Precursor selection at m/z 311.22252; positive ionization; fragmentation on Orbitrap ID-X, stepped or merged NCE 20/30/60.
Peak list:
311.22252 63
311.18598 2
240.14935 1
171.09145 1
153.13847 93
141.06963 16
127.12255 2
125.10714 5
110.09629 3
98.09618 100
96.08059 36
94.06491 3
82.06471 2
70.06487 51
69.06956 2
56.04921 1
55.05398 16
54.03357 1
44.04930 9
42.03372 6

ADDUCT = [M+H]+
FRAGMENTS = 153.13847 C9H17N2+; 125.10714 C7H13N2+; 98.09618 C6H12N+; 96.08059 C6H10N+; 70.06487 C4H8N+; 55.05398 C4H7+; 44.04930 C2H6N+; 42.03372 C2H4N+
FORMULA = C19H26N4
SMILES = CN1CCC(N2CC(n3c(C4CC4)nc4ccccc43)C2)CC1
